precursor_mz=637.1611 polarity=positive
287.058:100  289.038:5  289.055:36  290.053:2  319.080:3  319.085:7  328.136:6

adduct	[2M+H]+
formula	C16H15ClN2O3
precursor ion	C32H31Cl2N4O6+
fragments	319.085 C16H16ClN2O3+; 287.058 C15H12ClN2O2+
smiles	COC(=O)c1ccc(NCc2cccc(C(N)=O)c2)cc1Cl
instrument	Bruker timsTOF Pro 2
collision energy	20 eV
ccs	236.7
